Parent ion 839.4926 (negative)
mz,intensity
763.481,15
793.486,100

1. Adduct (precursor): [M+HCOO]-
2. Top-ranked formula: C43H66N6O8
3. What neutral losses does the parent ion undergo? CH2O2 (formic acid from the adduct) to 793.486
4. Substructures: ester, amide, alcohol, methoxy, tertiary amine, benzene ring
5. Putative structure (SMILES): CCN(CC)CCCCC(NC(=O)C(CC(C)C)NC(=O)C(C)NC(=O)C(Cc1ccccc1)NC(=O)c1ccc(C(C)(C)C)cc1)C(=O)NC(CO)C(=O)OC
6. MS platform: Orbitrap ID-X
7. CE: NCE 15%
